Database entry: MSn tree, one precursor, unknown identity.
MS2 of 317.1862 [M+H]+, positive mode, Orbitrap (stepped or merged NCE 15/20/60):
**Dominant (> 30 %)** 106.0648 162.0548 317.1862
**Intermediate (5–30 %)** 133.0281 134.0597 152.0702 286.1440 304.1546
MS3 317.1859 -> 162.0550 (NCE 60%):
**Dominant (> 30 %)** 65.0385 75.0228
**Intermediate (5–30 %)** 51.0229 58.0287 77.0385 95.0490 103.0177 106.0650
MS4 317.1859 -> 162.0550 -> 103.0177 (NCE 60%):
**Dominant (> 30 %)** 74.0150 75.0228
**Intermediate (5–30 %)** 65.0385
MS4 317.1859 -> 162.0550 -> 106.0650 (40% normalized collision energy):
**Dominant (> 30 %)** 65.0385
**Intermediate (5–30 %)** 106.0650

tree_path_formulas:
C18H25N2O3+ -(C9H17NO)-> C9H8NO2+ -(C2H5NO)-> C7H3O+
C18H25N2O3+ -(C9H17NO)-> C9H8NO2+ -(C2O2)-> C7H8N+
What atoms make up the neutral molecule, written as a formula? C18H24N2O3
Annotated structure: CNC(=O)c1cccc(C(=O)N2CCC(C3CCOCC3)C2)c1
